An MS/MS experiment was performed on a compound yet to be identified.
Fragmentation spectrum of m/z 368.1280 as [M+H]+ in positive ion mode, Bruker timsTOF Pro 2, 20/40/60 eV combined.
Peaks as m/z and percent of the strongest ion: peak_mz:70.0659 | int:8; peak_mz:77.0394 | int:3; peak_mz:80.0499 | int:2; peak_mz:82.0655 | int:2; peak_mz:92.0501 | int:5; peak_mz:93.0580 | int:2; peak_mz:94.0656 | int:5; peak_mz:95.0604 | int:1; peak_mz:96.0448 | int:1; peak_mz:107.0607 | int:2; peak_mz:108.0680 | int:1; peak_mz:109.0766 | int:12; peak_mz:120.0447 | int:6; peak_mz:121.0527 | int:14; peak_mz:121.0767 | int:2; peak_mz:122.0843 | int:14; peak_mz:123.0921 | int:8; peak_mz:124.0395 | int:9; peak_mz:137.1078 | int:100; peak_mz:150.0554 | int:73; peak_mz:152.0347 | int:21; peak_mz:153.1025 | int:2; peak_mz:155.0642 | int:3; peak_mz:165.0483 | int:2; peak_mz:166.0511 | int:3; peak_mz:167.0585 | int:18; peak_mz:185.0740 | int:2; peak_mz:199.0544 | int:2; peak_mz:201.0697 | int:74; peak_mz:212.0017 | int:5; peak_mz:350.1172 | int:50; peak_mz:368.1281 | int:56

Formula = C16H21N3O5S
Smiles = CCc1nn(C)c(CC)c1S(=O)(=O)Nc1cc(C(=O)O)ccc1OC
Name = 3-(3,5-diethyl-1-methyl-1H-pyrazole-4-sulfonamido)-4-methoxybenzoic acid
